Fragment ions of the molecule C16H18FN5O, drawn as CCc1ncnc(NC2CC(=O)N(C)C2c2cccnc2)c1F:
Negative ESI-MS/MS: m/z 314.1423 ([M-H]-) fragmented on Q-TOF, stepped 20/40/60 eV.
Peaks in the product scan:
314.1425	463 [C16H17FN5O-]
140.0635	999 [C6H7FN3-]
125.0401	134
105.0326	55
